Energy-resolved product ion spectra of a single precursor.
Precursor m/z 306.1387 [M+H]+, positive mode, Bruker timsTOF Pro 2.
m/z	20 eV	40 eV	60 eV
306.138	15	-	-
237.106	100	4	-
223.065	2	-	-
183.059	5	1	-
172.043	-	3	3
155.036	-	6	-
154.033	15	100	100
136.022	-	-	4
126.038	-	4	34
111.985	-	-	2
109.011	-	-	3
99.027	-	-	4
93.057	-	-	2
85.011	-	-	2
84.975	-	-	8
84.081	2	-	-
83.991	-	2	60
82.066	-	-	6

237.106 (C12H17N2OS+) dominates at low energy and 154.033 (C7H8NOS+) at high energy.
Fragments: 237.106 C12H17N2OS+; 154.033 C7H8NOS+; 126.038 C6H8NS+; 83.991 C3H2NS+
Formula: C14H19N5OS
Smiles: C1C(n2cncn2)CCCN1C(=O)c1csc(C(C)C)n1
